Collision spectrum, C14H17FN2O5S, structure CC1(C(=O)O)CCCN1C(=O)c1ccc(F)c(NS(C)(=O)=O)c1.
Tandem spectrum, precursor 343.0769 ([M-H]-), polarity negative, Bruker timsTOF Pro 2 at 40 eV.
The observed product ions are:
strong (>30%): 220.1017 [C12H13FN2O-] 221.1099 [C12H14FN2O-]
medium (5-30%): 76.9707 [CHO2S-] 78.9866 [CH3O2S-] 110.0409 [C6H5FN-] 153.0467 [C7H6FN2O-] 200.0952 203.1191 [C12H15N2O-] 219.0937 [C12H12FN2O-] 299.0884 [C13H16FN2O3S-] 315.0816 [C13H16FN2O4S-]
weak (<5%): 231.1141 [C13H15N2O2-]
Collision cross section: 176.4
